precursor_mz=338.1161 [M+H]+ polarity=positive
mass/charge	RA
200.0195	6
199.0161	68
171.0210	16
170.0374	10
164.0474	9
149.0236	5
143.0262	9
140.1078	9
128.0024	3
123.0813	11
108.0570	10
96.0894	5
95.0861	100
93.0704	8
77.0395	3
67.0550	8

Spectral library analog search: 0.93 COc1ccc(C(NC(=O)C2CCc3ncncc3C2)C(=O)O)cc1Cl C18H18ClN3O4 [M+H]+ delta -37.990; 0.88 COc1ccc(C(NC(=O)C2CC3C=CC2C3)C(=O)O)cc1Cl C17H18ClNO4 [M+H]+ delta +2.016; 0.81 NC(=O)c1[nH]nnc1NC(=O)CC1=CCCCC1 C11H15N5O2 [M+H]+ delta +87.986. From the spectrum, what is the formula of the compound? C17H20ClNO4. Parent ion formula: C17H21ClNO4+. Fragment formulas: 199.0161 C9H8ClO3+; 171.0210 C8H8ClO2+; 170.0374 C8H9ClNO+; 123.0813 C8H11O+; 95.0861 C7H11+. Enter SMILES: COc1ccc(C(NC(=O)C2CCC=CCC2)C(=O)O)cc1Cl. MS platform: Bruker timsTOF Pro 2. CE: stepped 20/40/60 eV. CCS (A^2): 182.1.
